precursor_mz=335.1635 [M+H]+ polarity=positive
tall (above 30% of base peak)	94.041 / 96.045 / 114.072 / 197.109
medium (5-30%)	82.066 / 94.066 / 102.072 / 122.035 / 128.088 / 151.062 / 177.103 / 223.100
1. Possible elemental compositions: C14H26N2O5S (-0.1 ppm), C17H23ClN4O (+0.6 ppm), C13H24FN4O3P (-2.3 ppm), C15H19FN6O2 (+2.6 ppm), C12H23FN6O2S (-7.5 ppm); 49 CHNOPSFCl formulas within 10 ppm
2. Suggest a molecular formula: C15H19FN6O2
3. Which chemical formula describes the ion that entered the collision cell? C15H20FN6O2+
4. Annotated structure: Cc1cc(CN2CC(F)CC2CNC(=O)c2nccnc2N)on1
5. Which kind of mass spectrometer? Bruker timsTOF Pro 2
6. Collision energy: 40 eV
7. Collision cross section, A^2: 175.6
